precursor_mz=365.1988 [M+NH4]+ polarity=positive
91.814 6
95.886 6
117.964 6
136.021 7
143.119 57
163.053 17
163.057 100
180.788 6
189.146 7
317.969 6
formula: C18H22FN3O3
smiles: CC(NC(=O)N1CCCN(CC)C(=O)C1)c1cc2cccc(F)c2o1
instrument: Bruker timsTOF Pro 2
collision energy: 20/40/60 eV combined
ccs: 261.7
